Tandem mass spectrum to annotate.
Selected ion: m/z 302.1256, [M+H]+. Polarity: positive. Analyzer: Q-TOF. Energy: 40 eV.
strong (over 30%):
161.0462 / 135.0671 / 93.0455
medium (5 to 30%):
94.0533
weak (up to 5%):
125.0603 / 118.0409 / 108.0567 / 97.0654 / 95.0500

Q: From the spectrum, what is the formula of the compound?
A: C14H15N5O3
Q: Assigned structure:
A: COCC(NC(=O)Nc1nnc2ccccn12)c1ccco1
